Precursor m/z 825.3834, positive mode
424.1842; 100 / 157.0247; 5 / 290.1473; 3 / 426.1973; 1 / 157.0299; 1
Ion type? [2M+Na]+
Composition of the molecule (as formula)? C21H27N3O5
Note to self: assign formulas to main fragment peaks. 424.1842 C21H27N3NaO5+
SMILES: COC1(c2nc(C3CCOCC3)no2)CCN(C(=O)c2cc(C)ccc2O)CC1
What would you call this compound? 2-{4-methoxy-4-[3-(oxan-4-yl)-1,2,4-oxadiazol-5-yl]piperidine-1-carbonyl}-4-methylphenol
Instrument: Bruker timsTOF Pro 2
Collision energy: 20/40/60 eV combined
